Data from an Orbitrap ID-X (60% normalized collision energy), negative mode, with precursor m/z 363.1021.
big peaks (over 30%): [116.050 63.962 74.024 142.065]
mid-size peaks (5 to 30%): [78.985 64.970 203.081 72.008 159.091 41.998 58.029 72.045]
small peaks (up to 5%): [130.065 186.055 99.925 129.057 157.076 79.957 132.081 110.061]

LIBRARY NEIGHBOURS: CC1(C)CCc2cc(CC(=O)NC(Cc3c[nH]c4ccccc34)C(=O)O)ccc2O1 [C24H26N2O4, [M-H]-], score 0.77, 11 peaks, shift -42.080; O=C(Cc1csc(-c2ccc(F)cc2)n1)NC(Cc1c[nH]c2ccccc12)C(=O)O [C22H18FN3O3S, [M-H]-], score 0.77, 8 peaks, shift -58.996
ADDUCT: [M-H]-
CANDIDATE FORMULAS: C17H20N2O5S (+0.2 ppm), C14H24ClF3O3S (+1.9 ppm), C18H16N6OS (-3.4 ppm); 64 CHNOPSFCl formulas within 5 ppm
FORMULA: C17H20N2O5S
RDBE: 9
SMILES: O=C(CC1CCS(=O)(=O)C1)NC(Cc1c[nH]c2ccccc12)C(=O)O
